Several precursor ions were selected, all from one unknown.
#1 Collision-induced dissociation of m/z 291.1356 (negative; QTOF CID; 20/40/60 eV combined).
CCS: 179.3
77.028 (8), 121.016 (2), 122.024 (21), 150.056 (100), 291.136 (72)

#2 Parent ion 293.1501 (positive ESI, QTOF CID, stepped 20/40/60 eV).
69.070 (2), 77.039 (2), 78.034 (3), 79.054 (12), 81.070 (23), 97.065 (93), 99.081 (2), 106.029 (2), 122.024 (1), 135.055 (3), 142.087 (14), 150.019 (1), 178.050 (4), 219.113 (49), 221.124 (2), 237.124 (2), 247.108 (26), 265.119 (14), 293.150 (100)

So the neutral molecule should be 292.1429 from 291.1356 as [M-H]-; 292.1428 from 293.1501 as [M+H]+.
Question: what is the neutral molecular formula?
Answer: C15H20N2O4
Question: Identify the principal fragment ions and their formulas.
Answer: from the [M+H]+ precursor, 265.119 C13H17N2O4+, 247.108 C13H15N2O3+, 219.113 C12H15N2O2+, 97.065 C6H9O+, 81.070 C6H9+
Question: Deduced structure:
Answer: CCOC(=O)c1ccc(C(=O)NCC2CCCOC2)nc1
